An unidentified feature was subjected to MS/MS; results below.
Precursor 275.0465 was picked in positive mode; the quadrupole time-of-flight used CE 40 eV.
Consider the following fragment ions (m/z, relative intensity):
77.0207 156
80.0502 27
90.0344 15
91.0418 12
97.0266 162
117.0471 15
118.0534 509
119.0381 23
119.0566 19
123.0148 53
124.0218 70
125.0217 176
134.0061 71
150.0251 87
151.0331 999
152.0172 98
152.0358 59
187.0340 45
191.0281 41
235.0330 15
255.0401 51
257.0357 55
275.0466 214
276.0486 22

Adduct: [M+H]+
Formula: C11H9F3N2OS
Smiles: C(=O)(CCC(F)(F)F)Nc1ccc2sncc2c1
